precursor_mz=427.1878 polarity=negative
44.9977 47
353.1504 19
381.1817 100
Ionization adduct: [M+HCOO]-
Formula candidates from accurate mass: C22H26N2O4 (+0.9 ppm), C12H24F2N8O4 (+1.9 ppm), C20H31FN2S2 (-4.4 ppm), C16H35N2O2PS2 (+4.8 ppm); 33 CHNOPSFCl formulas within 5 ppm
So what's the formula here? C22H26N2O4
Fragment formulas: 381.1817 C22H25N2O4-; 353.1504 C20H21N2O4-
Which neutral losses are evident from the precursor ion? CH2O2 (formic acid from the adduct) to 381.1817
Structure, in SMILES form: CCOc1ccccc1C(=O)N1CCCC1C(=O)NCCc1ccc(O)cc1
Which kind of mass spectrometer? Orbitrap ID-X
Collision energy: NCE 20
